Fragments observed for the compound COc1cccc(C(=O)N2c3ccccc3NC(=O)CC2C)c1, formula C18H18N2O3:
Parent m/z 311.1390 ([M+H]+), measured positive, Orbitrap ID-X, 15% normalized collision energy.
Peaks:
strong: 135.044 [C8H7O2+], 159.092 [C10H11N2+]
medium: 225.102 [C14H13N2O+], 243.113 [C14H15N2O2+], 267.113 [C16H15N2O2+], 311.139 [C18H19N2O3+]
weak: 293.129 [C18H17N2O2+]
